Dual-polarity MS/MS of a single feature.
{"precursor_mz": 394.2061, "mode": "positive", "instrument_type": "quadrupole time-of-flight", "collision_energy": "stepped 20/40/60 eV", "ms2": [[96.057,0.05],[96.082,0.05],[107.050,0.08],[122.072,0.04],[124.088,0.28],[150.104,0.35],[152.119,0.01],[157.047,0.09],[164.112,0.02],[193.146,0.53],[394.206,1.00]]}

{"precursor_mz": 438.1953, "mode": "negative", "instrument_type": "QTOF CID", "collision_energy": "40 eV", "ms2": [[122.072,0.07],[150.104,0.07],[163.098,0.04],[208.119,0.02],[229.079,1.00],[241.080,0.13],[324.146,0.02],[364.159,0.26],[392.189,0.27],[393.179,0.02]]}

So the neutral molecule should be 393.1988 from 394.2061 as [M+H]+; 393.1971 from 438.1953 as [M+HCOO]-.
- Molecular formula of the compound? C19H25F2N5O2
- Main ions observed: from the [M+HCOO]- precursor, 392.189 C19H24F2N5O2-, 364.159 C17H20F2N5O2-, 241.080 C11H11F2N2O2-, 229.079 C10H11F2N2O2-, 150.104 C8H12N3-
- Annotation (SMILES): CCn1cnnc1C1CCCN(CC(=O)NCc2ccc(OC(F)F)cc2)C1
